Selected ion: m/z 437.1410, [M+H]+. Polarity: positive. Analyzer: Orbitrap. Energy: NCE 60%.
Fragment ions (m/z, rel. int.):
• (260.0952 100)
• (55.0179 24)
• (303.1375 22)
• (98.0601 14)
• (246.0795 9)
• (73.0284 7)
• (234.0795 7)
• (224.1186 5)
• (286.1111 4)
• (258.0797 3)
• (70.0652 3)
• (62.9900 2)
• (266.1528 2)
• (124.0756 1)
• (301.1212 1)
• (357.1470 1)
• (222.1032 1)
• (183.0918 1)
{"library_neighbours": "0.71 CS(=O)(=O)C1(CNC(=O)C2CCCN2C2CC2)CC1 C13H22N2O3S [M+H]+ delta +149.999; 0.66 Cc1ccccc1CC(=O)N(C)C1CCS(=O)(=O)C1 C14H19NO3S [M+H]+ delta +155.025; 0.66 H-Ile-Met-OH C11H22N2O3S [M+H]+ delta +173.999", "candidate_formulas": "C20H25ClN4O3S (+0.3 ppm), C10H23ClF2N10O3S (+1.2 ppm), C17H20N6O8 (-1.2 ppm), C17H26ClFN4O4S (-2.3 ppm), C14H25F4N4O3PS (+3.7 ppm); 131 CHNOPSFCl formulas within 5 ppm", "formula": "C20H25ClN4O3S", "fragments": "303.1375 C16H20ClN4+; 260.0952 C14H15ClN3+; 55.0179 C3H3O+", "class": "Diazinanes / Piperazines", "smiles": "Cc1cnc(-c2cc(N3CCN(C(=O)CCS(C)(=O)=O)CC3)ncc2Cl)c(C)c1"}
